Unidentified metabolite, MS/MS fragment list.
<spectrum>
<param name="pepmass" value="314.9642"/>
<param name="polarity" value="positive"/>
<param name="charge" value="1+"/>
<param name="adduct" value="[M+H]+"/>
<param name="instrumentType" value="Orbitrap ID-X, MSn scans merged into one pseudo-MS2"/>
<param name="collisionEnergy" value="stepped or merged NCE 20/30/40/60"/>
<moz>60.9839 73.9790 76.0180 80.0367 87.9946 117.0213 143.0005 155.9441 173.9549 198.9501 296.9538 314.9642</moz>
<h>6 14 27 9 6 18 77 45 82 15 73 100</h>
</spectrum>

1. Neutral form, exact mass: 313.9570
2. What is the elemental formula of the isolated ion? C10H9BrClN4O+
3. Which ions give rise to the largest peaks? 296.9538 C10H7BrClN4+; 155.9441 C5H3BrN+; 143.0005 C5H4ClN2O+
4. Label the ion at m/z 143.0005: C5H4ClN2O+
5. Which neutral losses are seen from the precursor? H2O (water) to 296.9538
6. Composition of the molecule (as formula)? C10H8BrClN4O
7. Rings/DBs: 8
8. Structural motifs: amide; pyridine; pyrazole; aryl chloride; aryl bromide
9. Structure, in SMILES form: Cn1ncc(Cl)c1C(=O)Nc1ccc(Br)cn1
10. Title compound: N-(5-bromo-2-pyridinyl)-4-chloro-1-methyl-1H-pyrazole-5-carboxamide
